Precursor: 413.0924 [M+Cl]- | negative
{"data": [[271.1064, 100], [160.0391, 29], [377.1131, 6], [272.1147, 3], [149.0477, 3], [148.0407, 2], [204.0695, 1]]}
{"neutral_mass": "378.1225", "candidate_formulas": "C16H21F3N2O3S (+1.3 ppm), C10H22F3N6O2PS (+4.1 ppm), C14H15FN8O4 (+7.9 ppm); 138 CHNOPSFCl formulas within 10 ppm", "formula": "C16H21F3N2O3S", "precursor_ion": "C16H21ClF3N2O3S-", "fragments": "377.1131 C16H20F3N2O3S-; 271.1064 C13H14F3N2O-; 160.0391 C7H5F3N-", "groups": "amide; sulfonamide; benzene ring; piperidine; trifluoromethyl", "smiles": "CCCS(=O)(=O)N1CCCC(C(=O)Nc2cccc(C(F)(F)F)c2)C1", "name": "1-(propane-1-sulfonyl)-N-[3-(trifluoromethyl)phenyl]piperidine-3-carboxamide", "instrument": "Bruker timsTOF Pro 2", "collision_energy": "40 eV", "ccs": "190.6"}
